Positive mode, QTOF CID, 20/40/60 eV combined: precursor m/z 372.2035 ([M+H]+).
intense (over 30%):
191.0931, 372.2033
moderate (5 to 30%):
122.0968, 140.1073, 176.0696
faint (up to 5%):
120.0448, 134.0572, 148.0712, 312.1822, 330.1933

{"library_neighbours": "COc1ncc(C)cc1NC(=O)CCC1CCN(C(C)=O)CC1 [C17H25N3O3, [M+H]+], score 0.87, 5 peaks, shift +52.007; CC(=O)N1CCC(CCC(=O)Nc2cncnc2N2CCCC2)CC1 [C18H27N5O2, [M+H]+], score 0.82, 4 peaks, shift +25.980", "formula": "C19H25N5O3", "smiles": "COc1ccccc1-c1nnc(NC(=O)CCC2CCN(C(C)=O)CC2)[nH]1"}
